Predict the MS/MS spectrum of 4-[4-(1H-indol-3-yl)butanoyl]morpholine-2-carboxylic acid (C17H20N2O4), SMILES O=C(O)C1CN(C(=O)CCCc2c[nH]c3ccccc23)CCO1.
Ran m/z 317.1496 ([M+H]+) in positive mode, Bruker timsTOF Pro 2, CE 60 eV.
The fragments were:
86.060(15)
103.055(7)
115.055(9)
117.058(21)
117.070(10)
127.055(6)
130.066(100)
143.073(33)
144.081(45)
158.097(5)
167.074(14)
168.081(14)
CCS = 168.7
